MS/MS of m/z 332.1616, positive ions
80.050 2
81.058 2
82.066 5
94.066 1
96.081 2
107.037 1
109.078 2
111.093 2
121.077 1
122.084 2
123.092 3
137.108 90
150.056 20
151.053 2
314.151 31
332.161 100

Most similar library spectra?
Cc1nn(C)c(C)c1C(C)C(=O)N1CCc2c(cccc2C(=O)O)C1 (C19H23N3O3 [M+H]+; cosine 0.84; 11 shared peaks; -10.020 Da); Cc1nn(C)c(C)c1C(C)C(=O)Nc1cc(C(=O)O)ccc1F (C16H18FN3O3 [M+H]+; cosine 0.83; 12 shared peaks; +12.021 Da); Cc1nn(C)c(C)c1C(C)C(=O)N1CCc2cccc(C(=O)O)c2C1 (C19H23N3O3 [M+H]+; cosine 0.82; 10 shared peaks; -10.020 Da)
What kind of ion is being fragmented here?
[M+H]+
Give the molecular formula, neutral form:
C17H21N3O4
Report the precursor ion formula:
C17H22N3O4+
Annotation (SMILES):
COc1cc(NC(=O)C(C)c2c(C)nn(C)c2C)ccc1C(=O)O
Instrument:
Bruker timsTOF Pro 2
Collision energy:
stepped 20/40/60 eV
CCS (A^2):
181.5
